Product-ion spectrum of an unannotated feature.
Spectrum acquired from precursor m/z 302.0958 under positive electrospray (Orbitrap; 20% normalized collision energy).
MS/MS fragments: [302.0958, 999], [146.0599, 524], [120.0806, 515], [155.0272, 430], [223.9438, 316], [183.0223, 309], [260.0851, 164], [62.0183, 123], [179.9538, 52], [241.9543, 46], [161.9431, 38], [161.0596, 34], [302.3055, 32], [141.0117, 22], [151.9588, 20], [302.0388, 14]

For [M+H]+ the neutral molecule weighs 302.0958 - 1.0073 = 301.0885.
5 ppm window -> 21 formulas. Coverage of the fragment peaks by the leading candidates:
C15H15N3O2S +0.1 ppm, 82%
C7H17ClFN7OS -0.9 ppm, 63%
C14H17ClFNO3 +1.4 ppm, 64%
C12H16FN3O3S -3.7 ppm, 75%
Final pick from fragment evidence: C15H15N3O2S, at +0.1 ppm, RDBE 10.
Assigned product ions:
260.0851 C13H14N3OS+, loss of ketene (C2H2O)
183.0223 C7H7N2O2S+, loss of C8H9N
155.0272 C6H7N2OS+, loss of C9H9NO
146.0599 C9H8NO+, loss of C6H8N2OS
120.0806 C8H10N+, loss of C7H6N2O2S
Cleavage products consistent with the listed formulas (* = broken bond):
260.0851 *Nc1nc(CC(=O)N2CCc3ccccc32)cs1
183.0223 *C(=O)Cc1csc(NC(C)=O)n1
155.0272 *Cc1csc(NC(C)=O)n1
146.0599 *C(=O)N1CCc2ccccc21
Compound: CC(=O)Nc1nc(CC(=O)N2CCc3ccccc32)cs1; Formula: C15H15N3O2S
